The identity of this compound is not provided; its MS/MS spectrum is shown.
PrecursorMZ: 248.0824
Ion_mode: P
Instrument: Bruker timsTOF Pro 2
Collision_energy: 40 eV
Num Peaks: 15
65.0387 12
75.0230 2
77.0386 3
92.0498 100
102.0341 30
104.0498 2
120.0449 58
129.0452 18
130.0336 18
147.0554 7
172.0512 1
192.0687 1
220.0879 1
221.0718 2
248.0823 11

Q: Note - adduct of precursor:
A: [M+H]+
Q: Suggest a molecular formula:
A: C15H9N3O
Q: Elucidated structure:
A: N#Cc1ccc(Oc2ncnc3ccccc23)cc1
